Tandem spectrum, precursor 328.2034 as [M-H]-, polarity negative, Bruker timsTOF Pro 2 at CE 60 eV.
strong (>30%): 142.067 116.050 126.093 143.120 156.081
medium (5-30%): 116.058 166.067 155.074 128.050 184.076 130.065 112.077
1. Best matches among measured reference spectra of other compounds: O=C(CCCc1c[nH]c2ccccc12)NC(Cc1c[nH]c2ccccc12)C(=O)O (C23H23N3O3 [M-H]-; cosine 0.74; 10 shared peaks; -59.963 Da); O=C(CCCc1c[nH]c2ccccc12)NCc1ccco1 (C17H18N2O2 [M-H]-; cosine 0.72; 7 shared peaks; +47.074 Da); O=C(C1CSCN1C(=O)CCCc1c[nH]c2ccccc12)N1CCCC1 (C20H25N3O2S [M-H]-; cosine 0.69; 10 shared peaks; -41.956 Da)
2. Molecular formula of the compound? C19H27N3O2
3. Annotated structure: CNC(=O)C(CC(C)C)NC(=O)CCCc1c[nH]c2ccccc12
4. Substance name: 2-[4-(1H-indol-3-yl)butanamido]-N,4-dimethylpentanamide
